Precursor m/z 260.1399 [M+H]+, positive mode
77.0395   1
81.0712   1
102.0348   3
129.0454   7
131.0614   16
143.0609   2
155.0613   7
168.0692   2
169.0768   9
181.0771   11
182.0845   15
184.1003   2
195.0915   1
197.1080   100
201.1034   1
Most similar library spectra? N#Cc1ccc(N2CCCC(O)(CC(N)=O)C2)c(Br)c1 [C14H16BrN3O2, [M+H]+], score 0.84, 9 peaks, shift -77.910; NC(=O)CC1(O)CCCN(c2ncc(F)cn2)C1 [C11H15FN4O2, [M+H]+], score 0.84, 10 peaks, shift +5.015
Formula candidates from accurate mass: C7H17N9S (-0.5 ppm), C9H20F3N3S (-1.5 ppm), C14H17N3O2 (+2.1 ppm), C9H18ClN7 (+5.4 ppm), C9H17F4N3O (+7.1 ppm); 12 CHNOPSFCl formulas within 10 ppm
Molecular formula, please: C14H17N3O2
Annotated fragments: 197.1080 C13H13N2+; 182.0845 C12H10N2+; 131.0614 C8H7N2+
Deduced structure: N#Cc1ccc(N2CCCC(O)(CC(N)=O)C2)cc1
Compound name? 2-[1-(4-cyanophenyl)-3-hydroxypiperidin-3-yl]acetamide
Which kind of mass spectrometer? Bruker timsTOF Pro 2
Energy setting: 40 eV
Collision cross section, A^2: 161.8
